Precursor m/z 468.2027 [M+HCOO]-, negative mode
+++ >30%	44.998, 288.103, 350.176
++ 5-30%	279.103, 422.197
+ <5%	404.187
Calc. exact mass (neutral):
423.2046
Give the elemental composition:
C25H29NO5
Assign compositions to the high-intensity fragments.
422.197 C25H28NO5-; 350.176 C22H24NO3-; 288.103 C19H14NO2-; 279.103 C18H15O3-
Proposed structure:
COCCCNC(=O)C(C)Oc1cc(C)cc2oc(=O)c(Cc3ccccc3)c(C)c12
MS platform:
Orbitrap ID-X
Energy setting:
NCE 20
